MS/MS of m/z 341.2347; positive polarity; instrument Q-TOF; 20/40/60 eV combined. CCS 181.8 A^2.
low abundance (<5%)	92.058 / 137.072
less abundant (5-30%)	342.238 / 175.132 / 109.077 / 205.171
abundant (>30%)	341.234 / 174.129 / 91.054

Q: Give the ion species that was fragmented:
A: [M+H]+
Q: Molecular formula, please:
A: C20H28N4O
Q: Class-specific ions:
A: 91.054 = benzyl/tropylium
Q: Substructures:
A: amide, tertiary amine, benzene ring, piperidine, pyrazole
Q: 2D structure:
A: Cc1cc(C)n(CC(=O)N(C)C2CCCN(Cc3ccccc3)C2)n1
